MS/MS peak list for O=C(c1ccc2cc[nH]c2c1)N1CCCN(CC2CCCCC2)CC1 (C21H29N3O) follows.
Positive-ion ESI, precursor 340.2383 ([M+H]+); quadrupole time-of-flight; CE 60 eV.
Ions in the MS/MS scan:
mid (5–30 %): m/z 89.039
high (> 30 %): m/z 116.050 [C8H6N+],144.045 [C9H6NO+]
Collision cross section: 187.3
